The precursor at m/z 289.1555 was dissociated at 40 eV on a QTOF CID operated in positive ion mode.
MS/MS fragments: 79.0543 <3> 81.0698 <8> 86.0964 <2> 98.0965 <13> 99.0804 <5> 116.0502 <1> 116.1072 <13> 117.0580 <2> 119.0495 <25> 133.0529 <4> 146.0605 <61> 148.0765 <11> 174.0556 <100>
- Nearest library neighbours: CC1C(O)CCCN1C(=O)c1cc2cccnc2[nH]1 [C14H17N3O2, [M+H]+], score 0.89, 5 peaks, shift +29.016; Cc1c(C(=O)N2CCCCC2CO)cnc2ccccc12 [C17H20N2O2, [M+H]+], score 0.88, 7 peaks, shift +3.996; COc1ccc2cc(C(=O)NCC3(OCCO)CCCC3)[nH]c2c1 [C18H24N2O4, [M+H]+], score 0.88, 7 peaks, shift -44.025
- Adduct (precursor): [M+H]+
- Determine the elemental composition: C16H20N2O3
- Fragment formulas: 174.0556 C10H8NO2+; 148.0765 C9H10NO+; 146.0605 C9H8NO+; 133.0529 C8H7NO+; 116.1072 C6H14NO+; 99.0804 C6H11O+; 98.0965 C6H12N+; 81.0698 C6H9+
- Predicted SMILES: COc1ccc2[nH]c(C(=O)NC3CCOC3(C)C)cc2c1
